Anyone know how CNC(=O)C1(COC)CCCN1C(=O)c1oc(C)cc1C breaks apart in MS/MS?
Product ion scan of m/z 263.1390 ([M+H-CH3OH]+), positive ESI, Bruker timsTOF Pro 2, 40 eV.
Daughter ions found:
mass/charge  relative abundance  Annotation
78.0464  50  C6H6+
79.0549  38  C6H7+
94.0654  115  C6H8N+
105.0704  40
106.0413  39  C7H6O+
106.0658  133  C7H8N+
107.0496  101  C7H7O+
122.0606  430  C7H8NO+
123.0683  1000  C7H9NO+
134.0604  161  C8H8NO+
150.0919  435  C9H12NO+
165.1151  66  C10H15NO+
Ion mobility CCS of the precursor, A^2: 161.4
